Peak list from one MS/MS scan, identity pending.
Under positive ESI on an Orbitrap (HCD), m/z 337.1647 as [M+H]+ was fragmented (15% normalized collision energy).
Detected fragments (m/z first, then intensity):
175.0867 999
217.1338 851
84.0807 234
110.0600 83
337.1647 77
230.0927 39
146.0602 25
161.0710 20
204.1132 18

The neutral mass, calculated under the [M+H]+ assumption, is 337.1647 - 1.0073 = 336.1574 Da.
With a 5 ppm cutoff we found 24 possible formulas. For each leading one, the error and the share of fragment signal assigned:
C12H17FN10O +1.0 ppm, 98%
C9H18F2N10O2 -2.4 ppm, 98%
C19H20N4O2 -3.6 ppm, 100%
C10H22FN8O2P -3.9 ppm, 54%
Result: C19H20N4O2 (-3.6 ppm, RDBE 12). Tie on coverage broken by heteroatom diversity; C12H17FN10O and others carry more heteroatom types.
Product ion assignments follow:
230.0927 C12H12N3O2+, loss of C7H9N
217.1338 C13H17N2O+, loss of C6H4N2O
175.0867 C10H11N2O+, loss of C9H10N2O
110.0600 C6H8NO+, loss of C13H13N3O
84.0807 C5H10N+, loss of C14H11N3O2; tetrahydropyridinium (piperidine type)
Match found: C19H20N4O2 / Cc1cccc(NC(=O)N2CCC(Oc3ncccc3C#N)CC2)c1
